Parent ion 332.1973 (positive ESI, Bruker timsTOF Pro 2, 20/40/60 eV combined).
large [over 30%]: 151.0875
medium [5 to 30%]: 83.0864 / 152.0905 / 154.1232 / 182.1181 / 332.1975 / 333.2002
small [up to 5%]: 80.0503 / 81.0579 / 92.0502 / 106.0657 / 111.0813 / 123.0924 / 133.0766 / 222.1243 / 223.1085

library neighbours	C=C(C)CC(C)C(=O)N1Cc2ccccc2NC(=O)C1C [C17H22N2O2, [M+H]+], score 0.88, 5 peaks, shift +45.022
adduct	[M+H]+
candidate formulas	C18H25N3O3 (+1.3 ppm), C14H29F3NO2P (+3.7 ppm), C15H29N3O3S (-8.9 ppm); 24 CHNOPSFCl formulas within 10 ppm
formula	C18H25N3O3
fragments	182.1181 C10H16NO2+, 154.1232 C9H16NO+, 151.0875 C8H11N2O+, 133.0766 C8H9N2+, 92.0502 C6H6N+, 83.0864 C6H11+
smiles	Cc1ccc2c(n1)OCCN2C(=O)C(C)NC(=O)C1CCCCC1
